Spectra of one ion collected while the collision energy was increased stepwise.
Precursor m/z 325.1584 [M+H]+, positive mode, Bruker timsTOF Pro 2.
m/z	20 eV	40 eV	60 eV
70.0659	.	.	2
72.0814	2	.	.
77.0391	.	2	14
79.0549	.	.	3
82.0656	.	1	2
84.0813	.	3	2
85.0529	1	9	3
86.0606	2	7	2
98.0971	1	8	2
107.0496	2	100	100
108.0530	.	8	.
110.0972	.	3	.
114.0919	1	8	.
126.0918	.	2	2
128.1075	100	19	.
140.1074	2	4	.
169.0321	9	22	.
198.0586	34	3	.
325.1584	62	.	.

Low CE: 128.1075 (C7H14NO+) most intense. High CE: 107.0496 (C7H7O+) most intense.
Q: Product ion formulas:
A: 198.0586 C9H12NO2S+, 169.0321 C8H9O2S+, 128.1075 C7H14NO+, 107.0496 C7H7O+, 77.0391 C6H5+
Q: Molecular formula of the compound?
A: C16H24N2O3S
Q: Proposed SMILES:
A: c1cc(S(C)(=O)=O)ccc1CNCC1CN(C2CC2)CCO1
Q: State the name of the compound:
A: [(4-cyclopropylmorpholin-2-yl)methyl][(4-methanesulfonylphenyl)methyl]amine
